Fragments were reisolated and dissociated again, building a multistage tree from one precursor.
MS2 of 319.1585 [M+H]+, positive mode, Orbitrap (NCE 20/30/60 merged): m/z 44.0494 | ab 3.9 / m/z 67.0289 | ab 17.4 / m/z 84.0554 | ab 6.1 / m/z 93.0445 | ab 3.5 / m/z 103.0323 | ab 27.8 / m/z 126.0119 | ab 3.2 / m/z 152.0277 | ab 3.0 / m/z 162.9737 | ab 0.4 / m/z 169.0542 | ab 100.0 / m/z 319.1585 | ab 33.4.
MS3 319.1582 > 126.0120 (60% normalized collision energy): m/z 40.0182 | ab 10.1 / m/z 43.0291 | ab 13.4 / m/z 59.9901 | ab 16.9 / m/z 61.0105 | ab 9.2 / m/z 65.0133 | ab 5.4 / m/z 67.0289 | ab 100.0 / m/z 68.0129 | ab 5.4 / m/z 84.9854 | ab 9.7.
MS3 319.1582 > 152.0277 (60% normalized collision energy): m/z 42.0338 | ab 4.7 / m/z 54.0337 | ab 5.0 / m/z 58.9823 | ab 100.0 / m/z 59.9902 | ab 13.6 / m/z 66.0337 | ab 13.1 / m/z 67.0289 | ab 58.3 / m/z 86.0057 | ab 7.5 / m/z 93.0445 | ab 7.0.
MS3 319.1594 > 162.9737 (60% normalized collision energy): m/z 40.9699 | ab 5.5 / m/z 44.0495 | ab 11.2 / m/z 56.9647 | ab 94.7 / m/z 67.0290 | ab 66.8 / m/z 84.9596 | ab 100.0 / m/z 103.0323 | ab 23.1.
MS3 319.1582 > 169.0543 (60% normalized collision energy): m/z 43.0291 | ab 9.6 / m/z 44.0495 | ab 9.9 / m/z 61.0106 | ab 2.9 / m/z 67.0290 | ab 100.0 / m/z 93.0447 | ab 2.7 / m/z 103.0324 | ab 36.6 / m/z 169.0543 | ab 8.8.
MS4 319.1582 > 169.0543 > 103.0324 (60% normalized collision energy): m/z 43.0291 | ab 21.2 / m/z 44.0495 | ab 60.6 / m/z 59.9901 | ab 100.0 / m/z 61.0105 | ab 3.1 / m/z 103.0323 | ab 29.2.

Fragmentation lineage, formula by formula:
C16H23N4OS+ -(C12H19NO)-> C4H4N3S+
C16H23N4OS+ -(C10H17NO)-> C6H6N3S+
C16H23N4OS+ -(C10H14O)-> C6H9N4S+
What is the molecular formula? C16H22N4OS
Report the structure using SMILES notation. Cc1ccc(C(C)C)c(OCCSc2nc(N)cc(N)n2)c1
